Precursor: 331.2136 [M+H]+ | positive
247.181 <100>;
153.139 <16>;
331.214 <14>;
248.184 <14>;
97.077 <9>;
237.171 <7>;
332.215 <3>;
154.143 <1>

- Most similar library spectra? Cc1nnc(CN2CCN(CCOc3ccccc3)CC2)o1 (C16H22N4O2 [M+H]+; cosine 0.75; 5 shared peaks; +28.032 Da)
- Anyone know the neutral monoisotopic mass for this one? 330.2056
- What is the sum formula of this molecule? C18H26N4O2
- Annotate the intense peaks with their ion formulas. 247.181 C15H23N2O+, 153.139 C9H17N2+, 97.077 C5H9N2+
- Structure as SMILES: Cc1noc(C2CN(CC(C)(C)Oc3ccccc3)CCN2C)n1
- Which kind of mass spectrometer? Bruker timsTOF Pro 2
- Collision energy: 20 eV
- CCS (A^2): 175.3
